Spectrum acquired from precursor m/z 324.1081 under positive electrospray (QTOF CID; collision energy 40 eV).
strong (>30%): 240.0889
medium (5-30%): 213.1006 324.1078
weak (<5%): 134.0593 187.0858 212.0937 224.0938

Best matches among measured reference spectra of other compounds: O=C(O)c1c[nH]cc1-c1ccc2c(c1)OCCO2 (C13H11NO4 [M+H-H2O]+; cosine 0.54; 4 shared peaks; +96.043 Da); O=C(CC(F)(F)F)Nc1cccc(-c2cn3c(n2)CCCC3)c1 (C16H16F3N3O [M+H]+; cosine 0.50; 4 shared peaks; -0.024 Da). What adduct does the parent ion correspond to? [M+H]+. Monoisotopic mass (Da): 323.0994. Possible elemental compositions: C13H19F2NO4S (+1.7 ppm), C11H21F4NOS2 (+2.3 ppm), C15H21Cl2F2N (-3.4 ppm), C14H12F3N5O (+4.4 ppm), C11H22ClF3NO2P (-6.4 ppm); 55 CHNOPSFCl formulas within 10 ppm. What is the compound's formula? C14H12F3N5O. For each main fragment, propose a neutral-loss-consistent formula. 240.0889 C12H10N5O+. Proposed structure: Cn1cnc2c(Nc3cccc(OCC(F)(F)F)c3)ncnc21.
